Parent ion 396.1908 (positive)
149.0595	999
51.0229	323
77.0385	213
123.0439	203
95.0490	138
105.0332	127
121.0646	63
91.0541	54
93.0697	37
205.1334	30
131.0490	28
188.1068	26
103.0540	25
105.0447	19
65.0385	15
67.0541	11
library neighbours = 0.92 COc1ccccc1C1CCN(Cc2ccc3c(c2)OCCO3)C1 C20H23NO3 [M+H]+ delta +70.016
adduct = [M+H]+
formula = C22H25N3O4
precursor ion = C22H26N3O4+
smiles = O=C(NCc1ccc2c(c1)OCCO2)NC1CCN(C(=O)c2ccccc2)CC1
instrument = Orbitrap ID-X, MSn scans merged into one pseudo-MS2
collision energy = NCE 15/20/40/60 merged
